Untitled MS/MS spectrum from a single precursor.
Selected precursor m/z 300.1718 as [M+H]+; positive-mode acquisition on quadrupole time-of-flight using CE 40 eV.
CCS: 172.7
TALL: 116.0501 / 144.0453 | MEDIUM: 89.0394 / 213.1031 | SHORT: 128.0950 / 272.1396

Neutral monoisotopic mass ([M+H]+): 300.1718 - 1.0073 = 299.1645 Da
Q: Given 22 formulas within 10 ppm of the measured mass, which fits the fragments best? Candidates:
C8H23FN7O2P +3.5 ppm, 70%
C17H21N3O2 +3.8 ppm, 100%
C12H22ClN7 +6.7 ppm, 74%
C12H19F2N7 -8.3 ppm, 93%
C14H22F5N -9.1 ppm, 62%
Since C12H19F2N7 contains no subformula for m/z 272.1396, and C17H21N3O2 yields C15H18N3O2+, the latter is preferred.
Looks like C17H21N3O2 is the answer: fragments fit, +3.8 ppm, RDBE 9.
How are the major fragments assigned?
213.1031 C13H13N2O+, loss of morpholine (C4H9NO)
144.0453 C9H6NO+, loss of C8H16N2O
116.0501 C8H6N+, loss of C9H16N2O2
89.0394 C7H5+, loss of C10H17N3O2
Proposed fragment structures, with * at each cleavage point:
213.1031 *C1CCN(C(=O)c2ccc(C#N)cc2C)C1
144.0453 *C(=O)c1ccc(C#N)cc1C
116.0501 *c1ccc(C#N)cc1C
89.0394 *c1ccc(*)c(C)c1
The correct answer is 3-methyl-4-[3-(morpholin-4-yl)pyrrolidine-1-carbonyl]benzonitrile, C17H21N3O2, SMILES c1(C(=O)N2CCC(N3CCOCC3)C2)ccc(C#N)cc1C.
